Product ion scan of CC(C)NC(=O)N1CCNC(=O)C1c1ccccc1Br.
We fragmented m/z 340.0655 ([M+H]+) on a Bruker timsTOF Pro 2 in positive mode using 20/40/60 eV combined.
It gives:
    340.0657	12% [C14H19BrN3O2+]
    280.9926	46% [C11H10BrN2O2+]
    262.9822	13% [C11H8BrN2O+]
    252.9975	20% [C10H10BrN2O+]
    227.0185	100% [C9H12BrN2+]
    184.0643	16% [C11H8N2O+]
    183.9764	98% [C7H7BrN+]
    168.9656	14% [C7H6Br+]
Ion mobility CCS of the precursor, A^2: 165.0
